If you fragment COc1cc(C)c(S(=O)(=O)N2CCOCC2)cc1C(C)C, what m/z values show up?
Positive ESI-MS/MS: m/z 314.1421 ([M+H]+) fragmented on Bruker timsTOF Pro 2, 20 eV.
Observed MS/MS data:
227.0743 (100), 163.1121 (62), 179.1076 (16), 191.1185 (8), 133.1021 (5), 314.1435 (5), 131.0862 (3), 86.0607 (2), 181.1233 (2)
